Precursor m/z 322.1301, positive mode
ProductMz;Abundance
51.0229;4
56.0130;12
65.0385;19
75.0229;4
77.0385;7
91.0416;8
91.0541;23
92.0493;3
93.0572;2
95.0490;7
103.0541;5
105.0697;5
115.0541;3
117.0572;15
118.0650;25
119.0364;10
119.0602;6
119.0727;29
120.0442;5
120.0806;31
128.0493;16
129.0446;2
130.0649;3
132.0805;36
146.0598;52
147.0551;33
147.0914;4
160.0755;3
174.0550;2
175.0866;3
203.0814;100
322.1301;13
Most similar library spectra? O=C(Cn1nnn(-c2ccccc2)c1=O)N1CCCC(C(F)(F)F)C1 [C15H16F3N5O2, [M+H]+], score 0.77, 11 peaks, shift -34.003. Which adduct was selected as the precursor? [M+H]+. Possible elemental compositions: C17H15N5O2 (+0.8 ppm), C13H20FNO7 (+1.4 ppm), C10H21F2NO8 (-2.2 ppm), C14H19ClF3N3 (+2.7 ppm), C8H21ClFN5O5 (+4.0 ppm); 23 CHNOPSFCl formulas within 5 ppm. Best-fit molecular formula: C17H15N5O2. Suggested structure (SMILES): O=C(Cn1nnn(-c2ccccc2)c1=O)N1CCc2ccccc21. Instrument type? Orbitrap ID-X, MSn scans merged into one pseudo-MS2. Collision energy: stepped or merged NCE 20/30/40/60.
